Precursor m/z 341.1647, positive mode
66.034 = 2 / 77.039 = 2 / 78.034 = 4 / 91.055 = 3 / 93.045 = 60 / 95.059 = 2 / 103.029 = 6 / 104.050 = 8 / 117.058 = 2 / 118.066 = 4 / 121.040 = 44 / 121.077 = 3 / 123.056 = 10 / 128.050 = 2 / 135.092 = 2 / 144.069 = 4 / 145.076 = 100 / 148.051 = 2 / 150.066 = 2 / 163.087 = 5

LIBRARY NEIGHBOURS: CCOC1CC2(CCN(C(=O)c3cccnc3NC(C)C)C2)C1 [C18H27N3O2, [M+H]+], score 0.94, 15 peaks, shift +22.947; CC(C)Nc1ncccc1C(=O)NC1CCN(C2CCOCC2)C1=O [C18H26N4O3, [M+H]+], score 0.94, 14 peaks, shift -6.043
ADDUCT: [M+H]+
CANDIDATE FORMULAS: C15H24N4O3S (+1.5 ppm), C15H21FN4O4 (+8.1 ppm), C12H20N8O4 (-9.8 ppm); 46 CHNOPSFCl formulas within 10 ppm
FORMULA: C15H24N4O3S
PRECURSOR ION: C15H25N4O3S+
SMILES: CC(C)Nc1ncccc1C(=O)N1CCN(S(C)(=O)=O)C(C)C1
NAME: 3-[(3S)-4-methanesulfonyl-3-methylpiperazine-1-carbonyl]-N-(propan-2-yl)pyridin-2-amine
INSTRUMENT: Bruker timsTOF Pro 2
COLLISION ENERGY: 60 eV
CCS: 171.9
